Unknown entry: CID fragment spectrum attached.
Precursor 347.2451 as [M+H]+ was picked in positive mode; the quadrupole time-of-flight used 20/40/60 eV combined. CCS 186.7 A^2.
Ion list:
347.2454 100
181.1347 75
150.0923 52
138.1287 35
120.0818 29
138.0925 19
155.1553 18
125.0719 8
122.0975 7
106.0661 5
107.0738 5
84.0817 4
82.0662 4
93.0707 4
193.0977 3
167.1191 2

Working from [M+H]+: M = 347.2451 - 1.0073 = 346.2378 Da.
16 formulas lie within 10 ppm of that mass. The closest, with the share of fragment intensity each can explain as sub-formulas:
C16H31FN4O3 -0.6 ppm, 67%
C17H35N2O3P -2.0 ppm, 67%
C19H30N4O2 +2.7 ppm, 100%
C16H34N4O2S -7.0 ppm, 67%
C12H27FN10O +7.2 ppm, 100%
Result: C19H30N4O2 (+2.7 ppm, RDBE 7). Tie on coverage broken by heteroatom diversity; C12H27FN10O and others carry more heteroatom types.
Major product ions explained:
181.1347 C10H17N2O+, loss of C9H14N2O
155.1553 C9H19N2+, loss of C10H12N2O2
150.0923 C9H12NO+, loss of C10H19N3O
138.1287 C9H16N+, loss of C10H15N3O2
138.0925 C8H12NO+, loss of C11H19N3O
125.0719 C6H9N2O+, loss of C13H22N2O
122.0975 C8H12N+, loss of C11H19N3O2
120.0818 C8H10N+, loss of C11H21N3O2
106.0661 C7H8N+, loss of C12H23N3O2
Candidate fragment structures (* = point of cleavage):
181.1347 *C(=O)NC1CCN(CC(=C)C)CC1
155.1553 *NC1CCN(CC(=C)C)CC1
150.0923 *Cc1c(C)cc(C)nc1OC
138.1287 *C1CCN(CC(=C)C)CC1
Note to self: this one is C=C(C)CN1CCC(NC(=O)NCc2c(C)cc(C)nc2OC)CC1, C19H30N4O2.
